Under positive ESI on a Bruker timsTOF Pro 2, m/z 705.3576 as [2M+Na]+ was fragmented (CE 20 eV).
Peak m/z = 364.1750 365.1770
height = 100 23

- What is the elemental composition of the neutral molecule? C18H23N5O2
